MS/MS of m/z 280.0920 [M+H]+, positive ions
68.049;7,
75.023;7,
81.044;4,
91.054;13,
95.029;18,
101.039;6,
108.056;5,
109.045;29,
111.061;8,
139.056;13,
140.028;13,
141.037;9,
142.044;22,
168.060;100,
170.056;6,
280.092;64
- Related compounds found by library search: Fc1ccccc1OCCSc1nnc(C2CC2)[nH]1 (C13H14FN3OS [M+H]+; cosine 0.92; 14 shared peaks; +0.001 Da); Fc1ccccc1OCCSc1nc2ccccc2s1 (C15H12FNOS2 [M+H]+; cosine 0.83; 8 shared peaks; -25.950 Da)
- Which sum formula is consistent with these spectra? C13H14FN3OS
- What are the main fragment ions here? 168.060 C7H10N3S+; 142.044 C5H8N3S+; 140.028 C5H6N3S+; 139.056 C8H8FO+; 111.061 C7H8F+; 109.045 C7H6F+; 95.029 C6H4F+; 91.054 C7H7+
- Any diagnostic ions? 109.045 = fluorobenzyl
- Degrees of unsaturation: 8
- Proposed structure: Fc1cccc(OCCSc2nnc(C3CC3)[nH]2)c1
- Which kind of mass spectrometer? Bruker timsTOF Pro 2
- Collision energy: 20/40/60 eV combined
- CCS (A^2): 163.0
